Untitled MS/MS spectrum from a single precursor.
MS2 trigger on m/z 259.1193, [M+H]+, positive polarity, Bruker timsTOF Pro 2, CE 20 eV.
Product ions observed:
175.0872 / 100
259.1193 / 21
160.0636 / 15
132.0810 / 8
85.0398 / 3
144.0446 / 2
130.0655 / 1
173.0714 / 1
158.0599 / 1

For [M+H]+ the neutral molecule weighs 259.1193 - 1.0073 = 258.1120.
10 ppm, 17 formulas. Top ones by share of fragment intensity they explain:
C13H14N4O2 +1.3 ppm, 100%
C10H15FN4O3 -3.1 ppm, 8%
C8H15ClN8 +4.7 ppm, 90%
C11H19N2O3P -5.1 ppm, 8%
C8H14F4N4O +6.4 ppm, 10%
Note: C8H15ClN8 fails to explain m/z 132.0810, but C13H14N4O2 accounts for it as C9H10N+.
Fragment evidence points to C13H14N4O2; deviation +1.3 ppm, 9 rings plus double bonds.
Explained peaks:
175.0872 C10H11N2O+, loss of C3H4N2O
160.0636 C9H8N2O+, loss of C4H7N2O
132.0810 C9H10N+, loss of C4H5N3O2
Record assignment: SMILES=Cc1noc(CNc2cccc3c2CCNC3=O)n1; formula=C13H14N4O2
